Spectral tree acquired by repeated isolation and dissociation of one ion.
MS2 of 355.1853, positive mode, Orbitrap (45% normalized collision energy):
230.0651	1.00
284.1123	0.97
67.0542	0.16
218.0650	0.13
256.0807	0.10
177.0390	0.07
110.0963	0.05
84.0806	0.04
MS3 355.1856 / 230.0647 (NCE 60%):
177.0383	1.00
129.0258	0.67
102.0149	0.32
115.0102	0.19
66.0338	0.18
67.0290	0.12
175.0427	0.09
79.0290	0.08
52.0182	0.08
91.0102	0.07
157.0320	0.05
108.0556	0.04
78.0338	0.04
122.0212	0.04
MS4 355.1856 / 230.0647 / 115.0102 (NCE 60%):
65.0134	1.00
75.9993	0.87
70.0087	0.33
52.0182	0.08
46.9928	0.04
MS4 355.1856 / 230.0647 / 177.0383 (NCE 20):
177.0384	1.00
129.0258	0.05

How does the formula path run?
C16H22F3N6+, minus C8H15N gives C8H7F3N5+, minus C3H3N gives C5H4F3N4+
ADDUCT: [M+H]+
FORMULA: C16H21F3N6
SMILES: Cc1cc(N2CCCC(N3CCCC3)C2)n2nc(C(F)(F)F)nc2n1
